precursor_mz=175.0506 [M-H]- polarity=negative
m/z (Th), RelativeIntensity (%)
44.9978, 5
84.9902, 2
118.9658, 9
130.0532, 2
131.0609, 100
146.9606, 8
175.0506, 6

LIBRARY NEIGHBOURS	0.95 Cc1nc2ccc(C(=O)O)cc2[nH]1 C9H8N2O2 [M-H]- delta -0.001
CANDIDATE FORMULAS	C4H9ClN6 (+0.9 ppm), C9H8N2O2 (-4.0 ppm)
FORMULA	C9H8N2O2
PRECURSOR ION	C9H7N2O2-
SMILES	OC(=O)c1cccc2[nH]c(C)nc12
INSTRUMENT	Orbitrap ID-X
COLLISION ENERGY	NCE 30%
